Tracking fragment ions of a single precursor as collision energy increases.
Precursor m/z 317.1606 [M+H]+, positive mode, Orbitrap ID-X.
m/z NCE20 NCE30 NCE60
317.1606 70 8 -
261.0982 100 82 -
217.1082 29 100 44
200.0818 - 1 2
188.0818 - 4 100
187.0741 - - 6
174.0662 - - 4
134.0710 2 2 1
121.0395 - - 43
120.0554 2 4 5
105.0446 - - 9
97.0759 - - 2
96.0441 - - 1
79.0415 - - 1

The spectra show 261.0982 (C12H13N4O3+) as the strongest signal at low energy, with 188.0818 (C10H10N3O+) taking its place at high energy.
Fragments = 261.0982 C12H13N4O3+, 217.1082 C11H13N4O+, 188.0818 C10H10N3O+, 121.0395 C6H5N2O+
Formula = C16H20N4O3
Smiles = CC(C)(C)OC(=O)N1CC(Cc2nc(-c3ccncc3)no2)C1
